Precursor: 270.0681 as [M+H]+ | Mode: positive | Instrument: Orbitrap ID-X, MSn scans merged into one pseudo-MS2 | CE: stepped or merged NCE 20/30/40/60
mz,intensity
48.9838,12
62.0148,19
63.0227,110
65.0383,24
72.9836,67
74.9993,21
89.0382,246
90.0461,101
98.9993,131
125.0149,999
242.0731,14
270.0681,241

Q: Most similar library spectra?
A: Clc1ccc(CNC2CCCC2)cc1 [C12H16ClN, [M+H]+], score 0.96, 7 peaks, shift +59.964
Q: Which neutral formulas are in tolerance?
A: C16H12ClNO (+0.3 ppm), C7H13F5NO2P (+1.6 ppm), C14H8FN3O2 (+2.9 ppm), C7H16N3O4PS (+3.4 ppm); 13 CHNOPSFCl formulas within 5 ppm
Q: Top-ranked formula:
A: C16H12ClNO
Q: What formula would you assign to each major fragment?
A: 125.0149 C7H6Cl+; 90.0461 C7H6+; 89.0382 C7H5+
Q: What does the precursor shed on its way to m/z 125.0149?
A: C9H7NO
Q: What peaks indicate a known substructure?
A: 125.0149 = chlorobenzyl
Q: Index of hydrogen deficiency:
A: 11
Q: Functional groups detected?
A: aldehyde, benzene ring, indole, aryl chloride
Q: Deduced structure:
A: O=Cc1cn(Cc2ccc(Cl)cc2)c2ccccc12
Q: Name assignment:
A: Oncrasin-1
